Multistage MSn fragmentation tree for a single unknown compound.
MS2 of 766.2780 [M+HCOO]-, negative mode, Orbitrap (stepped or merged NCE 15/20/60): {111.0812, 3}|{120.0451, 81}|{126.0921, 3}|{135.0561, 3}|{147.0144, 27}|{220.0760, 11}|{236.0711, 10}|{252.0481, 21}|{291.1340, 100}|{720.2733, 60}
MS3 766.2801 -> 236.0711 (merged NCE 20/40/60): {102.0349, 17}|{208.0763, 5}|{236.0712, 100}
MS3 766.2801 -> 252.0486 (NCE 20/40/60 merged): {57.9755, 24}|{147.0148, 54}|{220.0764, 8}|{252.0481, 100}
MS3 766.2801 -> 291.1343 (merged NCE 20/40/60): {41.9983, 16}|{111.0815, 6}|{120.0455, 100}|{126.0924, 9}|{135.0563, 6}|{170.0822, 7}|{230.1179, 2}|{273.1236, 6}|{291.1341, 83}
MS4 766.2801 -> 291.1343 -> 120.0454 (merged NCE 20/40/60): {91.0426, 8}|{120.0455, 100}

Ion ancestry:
C42H44N3O9S- -(C27H34N2O8)-> C15H10NOS-
C42H44N3O9S- -(C27H25NO5S)-> C15H19N2O4- -(C8H13NO3)-> C7H6NO-
Question: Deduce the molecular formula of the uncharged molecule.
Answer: C41H43N3O7S
Question: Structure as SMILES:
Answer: C1(c2ccc(CO)cc2)CC(CSc2nc(-c3ccccc3)c(-c3ccccc3)o2)OC(c2ccc(NC(=O)CCCCCCC(=O)NO)cc2)O1
Question: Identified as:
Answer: Tubacin
